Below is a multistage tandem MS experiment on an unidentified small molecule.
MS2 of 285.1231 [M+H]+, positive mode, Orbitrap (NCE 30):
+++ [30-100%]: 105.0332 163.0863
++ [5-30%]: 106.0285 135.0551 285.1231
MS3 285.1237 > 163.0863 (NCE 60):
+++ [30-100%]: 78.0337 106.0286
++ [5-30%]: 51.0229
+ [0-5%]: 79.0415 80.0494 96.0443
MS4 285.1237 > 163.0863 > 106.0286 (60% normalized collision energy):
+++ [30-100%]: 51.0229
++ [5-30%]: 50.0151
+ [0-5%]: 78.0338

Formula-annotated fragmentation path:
C16H17N2O3+ -(C7H6O2)-> C9H11N2O+ -(C3H7N)-> C6H4NO+
{"formula": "C16H16N2O3", "smiles": "O=C(NCCCOC(=O)c1ccccc1)c1ccncc1"}
